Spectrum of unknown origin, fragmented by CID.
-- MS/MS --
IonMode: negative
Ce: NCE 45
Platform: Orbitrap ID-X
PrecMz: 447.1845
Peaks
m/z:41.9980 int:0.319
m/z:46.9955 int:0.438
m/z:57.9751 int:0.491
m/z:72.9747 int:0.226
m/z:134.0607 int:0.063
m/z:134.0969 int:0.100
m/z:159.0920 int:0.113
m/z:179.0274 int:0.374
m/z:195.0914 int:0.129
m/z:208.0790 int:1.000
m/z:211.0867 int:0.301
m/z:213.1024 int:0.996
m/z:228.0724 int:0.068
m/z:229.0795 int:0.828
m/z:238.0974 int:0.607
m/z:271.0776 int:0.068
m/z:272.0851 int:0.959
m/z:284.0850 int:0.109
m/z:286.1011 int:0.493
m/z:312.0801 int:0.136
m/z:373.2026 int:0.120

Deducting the [M-H]- adduct from the precursor gives 447.1845 + 1.0073 = 448.1918 Da.
Within 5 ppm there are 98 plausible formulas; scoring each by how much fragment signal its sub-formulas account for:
C18H25FN10OS 0.0 ppm, 97%
C10H26F6N10OS +0.4 ppm, 88%
C20H28F4N4OS -0.5 ppm, 89%
C25H28N4O2S -3.4 ppm, 97%
Fragment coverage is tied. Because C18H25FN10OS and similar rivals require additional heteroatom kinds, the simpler C25H28N4O2S is chosen (-3.4 ppm; RDBE 14).
Explained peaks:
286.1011 C15H16N3OS-, loss of C10H11NO
272.0851 C14H14N3OS-, loss of C11H13NO
238.0974 C14H12N3O-, loss of C11H15NOS
208.0790 C11H14NOS-, loss of C14H13N3O
57.9751 CNS-, loss of C24H27N3O2
Which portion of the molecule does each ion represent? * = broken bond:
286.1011 *CSc1nc(=O)n(Cc2ccncc2)c2c1CCCC2
272.0851 *Sc1nc(=O)n(Cc2ccncc2)c2c1CCCC2
238.0974 *c1nc(=O)n(Cc2ccncc2)c2c1CCCC2
208.0790 *SCC(=O)Nc1c(C)cc(C)cc1C
This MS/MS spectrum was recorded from Cc1cc(C)c(NC(=O)CSc2nc(=O)n(Cc3ccncc3)c3c2CCCC3)c(C)c1, which has the formula C25H28N4O2S.
